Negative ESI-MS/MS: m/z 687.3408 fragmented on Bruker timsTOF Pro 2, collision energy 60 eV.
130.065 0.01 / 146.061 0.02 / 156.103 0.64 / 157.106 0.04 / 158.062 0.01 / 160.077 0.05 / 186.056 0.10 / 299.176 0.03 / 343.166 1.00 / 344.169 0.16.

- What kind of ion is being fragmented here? [2M-H]-
- Mass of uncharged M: 344.1736
- Neutral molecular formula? C19H24N2O4
- What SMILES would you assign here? O=C(O)CCC1CCN(C(=O)CN2C(=O)CCc3ccccc32)CC1
